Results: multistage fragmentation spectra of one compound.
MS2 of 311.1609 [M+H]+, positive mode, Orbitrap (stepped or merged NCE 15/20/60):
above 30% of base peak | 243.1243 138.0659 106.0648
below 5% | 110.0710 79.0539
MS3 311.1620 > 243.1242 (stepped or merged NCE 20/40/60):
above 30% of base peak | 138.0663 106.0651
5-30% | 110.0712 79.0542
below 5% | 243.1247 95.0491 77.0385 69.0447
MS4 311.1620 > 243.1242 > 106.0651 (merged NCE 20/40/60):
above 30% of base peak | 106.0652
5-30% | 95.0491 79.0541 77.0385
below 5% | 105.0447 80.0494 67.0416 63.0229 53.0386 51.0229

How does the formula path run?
C16H19N6O+ -(C3H4N2)-> C13H15N4O+ -(C6H7N3O)-> C7H8N+
formula	C16H18N6O
smiles	Cc1cc(NC(=O)Nc2ccc(Cn3ccnc3)cc2)nn1C
